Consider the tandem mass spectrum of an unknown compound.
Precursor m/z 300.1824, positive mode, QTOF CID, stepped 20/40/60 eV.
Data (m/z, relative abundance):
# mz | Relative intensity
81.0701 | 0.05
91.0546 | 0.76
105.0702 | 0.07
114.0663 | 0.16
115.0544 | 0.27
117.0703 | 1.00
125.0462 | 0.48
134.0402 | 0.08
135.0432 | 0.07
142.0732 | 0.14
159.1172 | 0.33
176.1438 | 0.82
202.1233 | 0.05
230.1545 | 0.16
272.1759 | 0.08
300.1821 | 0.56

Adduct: [M+H]+
Formula: C16H21N5O
Smiles: CC1CCC(c2ccccc2)N(C(=O)CCc2nn[nH]n2)C1
